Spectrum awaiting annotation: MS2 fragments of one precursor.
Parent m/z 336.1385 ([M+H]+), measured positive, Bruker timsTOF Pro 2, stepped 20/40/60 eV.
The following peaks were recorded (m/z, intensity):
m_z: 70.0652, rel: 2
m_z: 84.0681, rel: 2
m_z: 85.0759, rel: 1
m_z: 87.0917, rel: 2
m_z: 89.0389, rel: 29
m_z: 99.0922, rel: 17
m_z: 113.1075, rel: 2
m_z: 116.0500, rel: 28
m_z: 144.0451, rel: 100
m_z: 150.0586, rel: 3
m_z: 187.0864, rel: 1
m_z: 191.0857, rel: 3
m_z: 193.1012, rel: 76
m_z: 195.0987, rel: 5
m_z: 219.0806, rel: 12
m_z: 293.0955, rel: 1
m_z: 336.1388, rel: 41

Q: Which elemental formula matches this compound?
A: C16H21N3O3S
Q: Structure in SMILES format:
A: CS(=O)(=O)CCN1CCN(C(=O)c2cc3ccccc3[nH]2)CC1
